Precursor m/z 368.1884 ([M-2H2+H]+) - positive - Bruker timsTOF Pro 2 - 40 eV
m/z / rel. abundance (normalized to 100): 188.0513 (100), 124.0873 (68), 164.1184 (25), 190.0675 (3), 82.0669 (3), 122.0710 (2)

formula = C20H26FN5O
smiles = c1(N2CCC(C(=O)NC(C)(C)c3nnc4n3CCCC4)C2)ccccc1F
